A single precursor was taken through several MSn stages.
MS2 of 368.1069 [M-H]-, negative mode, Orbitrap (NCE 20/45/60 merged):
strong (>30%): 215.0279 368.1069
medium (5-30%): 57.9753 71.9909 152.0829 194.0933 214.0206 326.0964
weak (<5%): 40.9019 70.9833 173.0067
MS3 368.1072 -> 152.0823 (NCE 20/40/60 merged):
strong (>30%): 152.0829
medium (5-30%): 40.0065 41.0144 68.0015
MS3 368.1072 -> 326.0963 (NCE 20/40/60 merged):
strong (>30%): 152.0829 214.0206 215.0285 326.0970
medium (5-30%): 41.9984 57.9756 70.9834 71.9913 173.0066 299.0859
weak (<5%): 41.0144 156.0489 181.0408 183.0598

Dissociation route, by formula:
C19H18N3O3S- -(C2H2O)-> C17H16N3O2S-
{"formula": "C19H19N3O3S", "smiles": "CC(=O)N1CCC(C(=O)Nc2nc(-c3cc4ccccc4o3)cs2)CC1"}
